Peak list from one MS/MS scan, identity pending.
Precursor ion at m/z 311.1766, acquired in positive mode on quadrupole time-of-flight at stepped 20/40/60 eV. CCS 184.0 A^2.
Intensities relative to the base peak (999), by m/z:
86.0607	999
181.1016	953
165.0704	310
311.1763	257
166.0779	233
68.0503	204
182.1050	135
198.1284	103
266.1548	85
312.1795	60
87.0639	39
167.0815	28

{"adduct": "[M+H]+", "fragments": "181.1016 C14H13+, 165.0704 C13H9+, 86.0607 C4H8NO+", "formula": "C19H22N2O2", "rdbe": "10", "smiles": "Cc1cccc(-c2cccc(CNC(=O)C3CC(O)CN3)c2)c1"}
